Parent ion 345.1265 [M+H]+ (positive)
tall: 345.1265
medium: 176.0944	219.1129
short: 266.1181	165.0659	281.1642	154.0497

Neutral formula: C18H20N2O3S. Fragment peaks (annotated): 176.0944 C10H12N2O+. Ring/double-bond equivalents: 10. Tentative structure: Cc1cccc(CS(=O)(=O)Nc2ccc3c(c2)CCC(=O)N3C)c1. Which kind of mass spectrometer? Orbitrap ID-X. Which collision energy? NCE 20.
